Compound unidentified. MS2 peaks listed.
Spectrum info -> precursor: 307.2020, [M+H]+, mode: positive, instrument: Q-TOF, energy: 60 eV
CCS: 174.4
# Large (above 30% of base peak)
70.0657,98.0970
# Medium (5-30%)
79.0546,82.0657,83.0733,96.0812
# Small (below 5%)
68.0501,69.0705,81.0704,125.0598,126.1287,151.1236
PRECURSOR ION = C17H27N2O3+
FORMULA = C17H26N2O3
GROUPS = amide, methoxy, secondary amine, benzene ring, piperidine
SMILES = COc1cccc(OC(C)CNC(=O)C2(C)CCCNC2)c1
